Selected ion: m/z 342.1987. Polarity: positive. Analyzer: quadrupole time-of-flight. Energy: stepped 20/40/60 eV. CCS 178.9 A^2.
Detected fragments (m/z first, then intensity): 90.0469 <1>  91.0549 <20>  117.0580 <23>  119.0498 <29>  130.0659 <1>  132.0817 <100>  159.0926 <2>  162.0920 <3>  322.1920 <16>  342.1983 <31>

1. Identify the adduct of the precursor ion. [M+H]+
2. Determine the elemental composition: C20H24FN3O
3. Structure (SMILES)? CN(C)C(=O)c1cccc(CN2CCC(F)(c3ccccn3)CC2)c1
